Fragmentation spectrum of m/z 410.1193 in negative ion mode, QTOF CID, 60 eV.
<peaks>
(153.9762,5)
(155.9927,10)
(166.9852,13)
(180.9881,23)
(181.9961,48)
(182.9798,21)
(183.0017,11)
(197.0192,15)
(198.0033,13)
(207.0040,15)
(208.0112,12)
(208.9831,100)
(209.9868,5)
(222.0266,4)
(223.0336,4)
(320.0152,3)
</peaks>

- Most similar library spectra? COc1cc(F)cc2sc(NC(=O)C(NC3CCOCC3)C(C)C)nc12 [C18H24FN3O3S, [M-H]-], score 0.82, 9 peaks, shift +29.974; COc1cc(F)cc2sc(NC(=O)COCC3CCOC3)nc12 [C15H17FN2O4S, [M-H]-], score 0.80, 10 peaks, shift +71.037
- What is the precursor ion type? [M-H]-
- Mass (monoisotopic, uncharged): 411.1264
- Empirical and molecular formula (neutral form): C18H22FN3O5S
- Give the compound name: tert-butyl 3-[(6-fluoro-4-methoxy-1,3-benzothiazol-2-yl)carbamoyl]morpholine-4-carboxylate
- Write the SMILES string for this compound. COc1cc(F)cc2sc(NC(=O)C3COCCN3C(=O)OC(C)(C)C)nc12
